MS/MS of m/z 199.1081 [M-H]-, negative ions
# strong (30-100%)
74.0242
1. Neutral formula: C9H16N2O3
2. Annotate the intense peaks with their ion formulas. 74.0242 C2H4NO2-
3. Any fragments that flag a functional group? 74.0242 = glycinate
4. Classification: Organic acids and derivatives > Carboxylic acids and derivatives
5. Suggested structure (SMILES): O=C(O)CNC(=O)NC1CCCCC1
6. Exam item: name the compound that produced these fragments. N-[(CYCLOHEXYLAMINO)CARBONYL]GLYCINE
7. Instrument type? Orbitrap ID-X
8. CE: 20% (normalized)
